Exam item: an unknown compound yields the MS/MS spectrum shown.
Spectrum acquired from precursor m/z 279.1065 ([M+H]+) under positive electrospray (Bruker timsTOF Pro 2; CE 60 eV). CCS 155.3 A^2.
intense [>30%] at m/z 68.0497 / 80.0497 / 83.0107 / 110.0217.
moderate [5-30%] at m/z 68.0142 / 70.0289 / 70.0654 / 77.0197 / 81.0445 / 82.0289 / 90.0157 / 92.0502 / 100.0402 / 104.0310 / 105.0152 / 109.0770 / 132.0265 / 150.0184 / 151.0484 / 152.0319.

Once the [M+H]+ adduct is accounted for, M = 279.1065 - 1.0073 = 278.0992 Da.
Mass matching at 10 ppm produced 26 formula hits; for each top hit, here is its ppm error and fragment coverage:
C10H13F3N4O2 +0.6 ppm, 98%
C13H12F2N4O +4.7 ppm, 91%
C10H16F2N4OS -7.4 ppm, 88%
C12H14N4O4 -8.2 ppm, 97%
C9H19N4O2PS +9.3 ppm, 87%
Tied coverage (C10H13F3N4O2 / C12H14N4O4). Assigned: C10H13F3N4O2 | +0.6 ppm | RDBE 5
Main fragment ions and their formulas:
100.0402 C4H6NO2+, loss of C6H8F3N3
83.0107 C2H2F3+, loss of C8H12N4O2
82.0289 C4H4NO+, loss of C6H10F3N3O
80.0497 C5H6N+, loss of C5H8F3N3O2
70.0654 C4H8N+, loss of C6H6F3N3O2; pyrrolinium (proline/pyrrolidine immonium)
70.0289 C3H4NO+, loss of C7H10F3N3O
68.0497 C4H6N+, loss of C6H8F3N3O2
Compound: 4-(3-methoxypyrrolidine-1-carbonyl)-1-(2,2,2-trifluoroethyl)-1H-1,2,3-triazole. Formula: C10H13F3N4O2. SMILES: COC1CCN(C(=O)c2cn(CC(F)(F)F)nn2)C1.
